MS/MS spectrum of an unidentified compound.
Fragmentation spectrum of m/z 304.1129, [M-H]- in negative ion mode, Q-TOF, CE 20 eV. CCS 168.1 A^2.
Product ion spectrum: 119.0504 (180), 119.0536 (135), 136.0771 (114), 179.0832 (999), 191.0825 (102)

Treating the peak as [M-H]- leaves a neutral of 304.1129 + 1.0073 = 305.1202 Da.
Mass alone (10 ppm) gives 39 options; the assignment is C15H19N3O2S, error +1.2 ppm, RDBE 8.
Product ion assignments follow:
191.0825 C10H11N2O2-, loss of C5H7NS
179.0832 C9H11N2O2-, loss of C6H7NS
136.0771 C8H10NO-, loss of C7H8N2OS
119.0504 C8H7O-, loss of C7H11N3OS
Parts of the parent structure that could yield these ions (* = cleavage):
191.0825 *CNC(=O)NCCc1ccc(O)cc1
179.0832 *NC(=O)NCCc1ccc(O)cc1
136.0771 *NCCc1ccc(O)cc1
119.0504 *CCc1ccc(O)cc1
The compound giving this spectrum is 1-[2-(4-hydroxyphenyl)ethyl]-3-[2-(5-methyl-1,3-thiazol-2-yl)ethyl]urea, C15H19N3O2S, SMILES Cc1cnc(CCNC(=O)NCCc2ccc(O)cc2)s1.
